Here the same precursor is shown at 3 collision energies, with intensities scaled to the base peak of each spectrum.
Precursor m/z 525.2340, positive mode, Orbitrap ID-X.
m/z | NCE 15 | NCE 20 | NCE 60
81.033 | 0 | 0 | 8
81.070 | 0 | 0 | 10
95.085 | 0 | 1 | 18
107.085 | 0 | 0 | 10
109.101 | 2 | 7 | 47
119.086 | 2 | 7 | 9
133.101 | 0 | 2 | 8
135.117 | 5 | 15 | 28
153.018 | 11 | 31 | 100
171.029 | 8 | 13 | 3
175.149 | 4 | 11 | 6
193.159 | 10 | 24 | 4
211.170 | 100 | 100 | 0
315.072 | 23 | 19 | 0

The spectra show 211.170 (C13H23O2+) as the strongest signal at low energy, with 153.018 (C7H5O4+) taking its place at high energy.
Q: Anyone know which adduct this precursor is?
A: [M+H]+
Q: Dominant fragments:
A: 315.072 C13H15O9+; 211.170 C13H23O2+; 193.159 C13H21O+; 175.149 C13H19+; 171.029 C7H7O5+; 153.018 C7H5O4+; 135.117 C10H15+; 109.101 C8H13+
Q: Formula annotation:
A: C26H36O11
Q: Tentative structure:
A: C(OC(=O)c1cc(O)c(O)c(O)c1)C1OC(OC(C)CCC2C(C)=CC(=O)CC2(C)C)C(O)C(O)C1O
